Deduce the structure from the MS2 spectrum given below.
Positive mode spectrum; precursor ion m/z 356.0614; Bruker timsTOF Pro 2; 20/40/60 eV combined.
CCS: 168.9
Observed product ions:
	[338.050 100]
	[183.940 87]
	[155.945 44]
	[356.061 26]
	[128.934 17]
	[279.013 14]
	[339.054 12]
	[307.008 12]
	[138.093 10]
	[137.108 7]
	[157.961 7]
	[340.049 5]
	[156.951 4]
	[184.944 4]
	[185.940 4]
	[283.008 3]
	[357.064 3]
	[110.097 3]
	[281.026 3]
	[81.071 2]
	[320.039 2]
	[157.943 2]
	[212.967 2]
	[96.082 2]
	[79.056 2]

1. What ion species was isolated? [M+H]+
2. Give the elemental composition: C14H18BrN3O3
3. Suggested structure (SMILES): C1CN(C(=O)c2ccncc2Br)CC(O)(CC(=O)NC)C1
4. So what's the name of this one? 2-[1-(3-bromopyridine-4-carbonyl)-3-hydroxypiperidin-3-yl]-N-methylacetamide
